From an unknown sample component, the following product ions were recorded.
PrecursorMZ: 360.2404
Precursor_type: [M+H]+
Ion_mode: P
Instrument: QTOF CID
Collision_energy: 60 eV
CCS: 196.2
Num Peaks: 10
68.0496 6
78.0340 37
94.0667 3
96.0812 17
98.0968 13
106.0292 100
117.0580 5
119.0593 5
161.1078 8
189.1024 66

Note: [M+H]+ assumed; M = 360.2404 - 1.0073 = 359.2331 Da.
18 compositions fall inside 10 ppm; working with C19H29N5O2 (+2.8 ppm; RDBE 8).
Reading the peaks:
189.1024 C11H13N2O+, loss of C8H17N3O
161.1078 C10H13N2+, loss of C9H17N3O2
106.0292 C6H4NO+, loss of C13H26N4O
98.0968 C6H12N+, loss of C13H18N4O2
96.0812 C6H10N+, loss of C13H20N4O2
78.0340 C5H4N+, loss of C14H26N4O2
68.0496 C4H6N+, loss of C15H24N4O2
Record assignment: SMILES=CN1CCN(C(=O)CN2CCC(N(C)C(=O)c3ccncc3)CC2)CC1; formula=C19H29N5O2
